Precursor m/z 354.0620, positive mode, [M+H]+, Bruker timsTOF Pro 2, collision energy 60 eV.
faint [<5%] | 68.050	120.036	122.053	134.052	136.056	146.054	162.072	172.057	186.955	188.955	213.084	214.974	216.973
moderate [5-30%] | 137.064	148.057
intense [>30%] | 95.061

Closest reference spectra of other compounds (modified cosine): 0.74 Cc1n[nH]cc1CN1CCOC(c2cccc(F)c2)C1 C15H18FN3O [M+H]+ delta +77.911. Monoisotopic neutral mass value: 353.0539. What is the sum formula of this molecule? C15H17BrFN3O. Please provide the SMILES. [nH]1nc(CN2CCOC(c3ccc(F)c(Br)c3)C2)cc1C.
